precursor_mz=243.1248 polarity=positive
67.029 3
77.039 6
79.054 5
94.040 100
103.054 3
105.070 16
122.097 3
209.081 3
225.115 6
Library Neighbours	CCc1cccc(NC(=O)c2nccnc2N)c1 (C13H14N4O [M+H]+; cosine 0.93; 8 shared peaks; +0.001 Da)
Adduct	[M+H]+
Formula	C13H14N4O
Neutral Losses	H2O (water) to 225.115
Groups	amide, benzene ring
Smiles	Cc1cc(C)cc(NC(=O)c2nccnc2N)c1
Name	3-amino-N-(3,5-dimethylphenyl)pyrazine-2-carboxamide
Instrument	Bruker timsTOF Pro 2
Collision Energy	40 eV
